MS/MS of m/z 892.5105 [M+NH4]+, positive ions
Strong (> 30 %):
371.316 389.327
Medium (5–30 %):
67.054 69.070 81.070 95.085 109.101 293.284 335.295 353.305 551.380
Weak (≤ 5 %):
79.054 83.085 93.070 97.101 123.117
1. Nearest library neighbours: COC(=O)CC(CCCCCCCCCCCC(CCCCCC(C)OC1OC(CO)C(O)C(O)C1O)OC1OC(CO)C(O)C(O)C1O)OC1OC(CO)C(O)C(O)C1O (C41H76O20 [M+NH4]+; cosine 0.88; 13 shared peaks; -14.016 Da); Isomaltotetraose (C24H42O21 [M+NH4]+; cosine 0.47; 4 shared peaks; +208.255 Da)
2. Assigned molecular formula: C40H74O20
3. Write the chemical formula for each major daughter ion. 389.327 C22H45O5+; 371.316 C22H43O4+; 95.085 C7H11+; 81.070 C6H9+; 67.054 C5H7+
4. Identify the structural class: Fatty Acyls / Fatty acyl glycosides
5. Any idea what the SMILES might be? CC(CCCCCC(CCCCCCCCCCCC(CC(=O)O)OC1OC(CO)C(O)C(O)C1O)OC1OC(CO)C(O)C(O)C1O)OC1OC(CO)C(O)C(O)C1O
6. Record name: 3,15,21-tris[[(2R,3R,4S,5S,6R)-3,4,5-trihydroxy-6-(hydroxymethyl)oxan-2-yl]oxy]docosanoic acid
7. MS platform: Orbitrap ID-X
8. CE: stepped or merged NCE 15/20/60
